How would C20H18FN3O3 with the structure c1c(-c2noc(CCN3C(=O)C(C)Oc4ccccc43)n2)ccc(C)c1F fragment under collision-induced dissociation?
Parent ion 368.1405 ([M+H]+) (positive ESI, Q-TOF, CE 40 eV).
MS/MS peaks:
strong (>30%): 148.076
medium (5-30%): 120.045 [C7H6NO+] 136.076 [C8H10NO+] 146.061 151.067 [C8H8FN2+] 164.072 176.071 [C10H10NO2+] 205.078 [C11H10FN2O+]
weak (<5%): 131.050
